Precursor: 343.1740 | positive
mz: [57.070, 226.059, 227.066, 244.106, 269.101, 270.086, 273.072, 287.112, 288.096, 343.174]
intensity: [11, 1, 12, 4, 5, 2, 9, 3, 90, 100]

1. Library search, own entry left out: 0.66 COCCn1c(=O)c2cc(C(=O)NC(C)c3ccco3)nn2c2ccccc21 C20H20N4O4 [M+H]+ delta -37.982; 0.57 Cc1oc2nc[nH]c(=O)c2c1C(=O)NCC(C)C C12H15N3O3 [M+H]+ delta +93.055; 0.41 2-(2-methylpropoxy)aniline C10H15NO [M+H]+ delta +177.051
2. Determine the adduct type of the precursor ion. [M+H]+
3. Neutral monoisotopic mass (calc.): 342.1667
4. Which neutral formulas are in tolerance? C16H21F3N4O (-0.1 ppm), C11H27FN6OS2 (-1.3 ppm), C21H26O2S (+4.0 ppm); 26 CHNOPSFCl formulas within 5 ppm
5. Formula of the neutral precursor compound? C16H21F3N4O
6. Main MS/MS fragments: 269.101 C12H12F3N4+; 244.106 C11H13F3N3+; 57.070 C4H9+
7. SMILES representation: CC(C)CNC(=O)c1cc2nc(C(C)(C)C)cc(C(F)(F)F)n2n1
8. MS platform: Orbitrap ID-X
9. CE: merged NCE 20/45/60
